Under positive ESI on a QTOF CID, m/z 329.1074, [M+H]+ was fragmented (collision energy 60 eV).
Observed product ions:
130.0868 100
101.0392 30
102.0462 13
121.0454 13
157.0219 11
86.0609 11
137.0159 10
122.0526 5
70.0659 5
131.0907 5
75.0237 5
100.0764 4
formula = C15H18ClFN2O3
groups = urea; benzene ring; morpholine; aryl fluoride; aryl chloride
smiles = CC(NC(=O)N1CC2COCC(C1)O2)c1ccc(F)cc1Cl
name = N-[(1S)-1-(2-chloro-4-fluorophenyl)ethyl]-3,9-dioxa-7-azabicyclo[3.3.1]nonane-7-carboxamide
